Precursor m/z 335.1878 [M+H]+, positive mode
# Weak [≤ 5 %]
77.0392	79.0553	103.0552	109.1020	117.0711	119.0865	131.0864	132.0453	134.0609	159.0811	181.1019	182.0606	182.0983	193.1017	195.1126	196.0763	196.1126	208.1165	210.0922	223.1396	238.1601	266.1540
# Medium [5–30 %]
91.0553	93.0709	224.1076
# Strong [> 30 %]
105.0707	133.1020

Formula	C20H22N4O
Fragments	238.1601 C17H20N+, 134.0609 C8H8NO+, 133.1020 C10H13+, 93.0709 C7H9+, 91.0553 C7H7+
Rdbe	12
Smiles	Cc1ccc(C(C)(C)C(=O)Nc2cccc(Cn3cncn3)c2)cc1
Name	2-methyl-2-(4-methylphenyl)-N-{3-[(1H-1,2,4-triazol-1-yl)methyl]phenyl}propanamide
Instrument	Bruker timsTOF Pro 2
Collision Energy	40 eV
Ccs	190.3
